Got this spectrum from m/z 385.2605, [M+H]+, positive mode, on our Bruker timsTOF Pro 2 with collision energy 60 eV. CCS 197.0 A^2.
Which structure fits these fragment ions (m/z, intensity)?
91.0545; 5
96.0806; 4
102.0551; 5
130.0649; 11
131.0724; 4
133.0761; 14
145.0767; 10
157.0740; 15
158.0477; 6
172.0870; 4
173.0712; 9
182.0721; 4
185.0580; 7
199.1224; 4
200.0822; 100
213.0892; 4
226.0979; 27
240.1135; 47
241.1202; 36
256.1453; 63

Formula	C22H32N4O2
Smiles	COCC1CCCN(C(=O)Nc2cc(C(C)(C)C)nn2-c2ccccc2C)C1
